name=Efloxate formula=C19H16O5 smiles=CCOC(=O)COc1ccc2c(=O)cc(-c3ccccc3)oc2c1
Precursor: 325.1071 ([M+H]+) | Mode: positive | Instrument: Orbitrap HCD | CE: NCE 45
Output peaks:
297.0757:100[C17H13O5+] 239.0699:77[C15H11O3+] 238.0621:53[C15H10O3+] 210.0673:52[C14H10O2+] 251.0699:7[C16H11O3+] 325.1066:5[C19H17O5+]
